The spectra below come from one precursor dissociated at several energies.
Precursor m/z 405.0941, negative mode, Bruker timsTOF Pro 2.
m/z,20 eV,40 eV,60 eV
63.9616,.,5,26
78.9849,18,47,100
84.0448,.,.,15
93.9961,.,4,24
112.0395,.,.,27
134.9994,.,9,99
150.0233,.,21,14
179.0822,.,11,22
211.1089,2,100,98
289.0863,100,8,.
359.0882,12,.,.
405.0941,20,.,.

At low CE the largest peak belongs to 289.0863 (C11H17N2O5S-); by high CE, 78.9849 (CH3O2S-) is largest.
ADDUCT	[M+HCOO]-
FRAGMENTS	359.0882 C12H18F3N2O5S-, 289.0863 C11H17N2O5S-, 211.1089 C10H15N2O3-, 150.0233 C4H8NO3S-, 112.0395 C5H6NO2-, 93.9961 CH4NO2S-, 84.0448 C4H6NO-, 78.9849 CH3O2S-
FORMULA	C12H19F3N2O5S
SMILES	COC1CC(C(=O)N2CCC(O)(C(F)(F)F)C2)N(S(C)(=O)=O)C1
